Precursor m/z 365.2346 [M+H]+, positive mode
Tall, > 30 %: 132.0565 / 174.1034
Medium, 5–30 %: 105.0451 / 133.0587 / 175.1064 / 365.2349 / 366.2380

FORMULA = C22H28N4O
PRECURSOR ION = C22H29N4O+
FRAGMENTS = 174.1034 C10H12N3+; 132.0565 C7H6N3+
SMILES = CC(C)n1ncc2cc(CN3CCC(OCc4ccccc4)CC3)cnc21
INSTRUMENT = Bruker timsTOF Pro 2
COLLISION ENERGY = 20/40/60 eV combined
CCS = 201.0
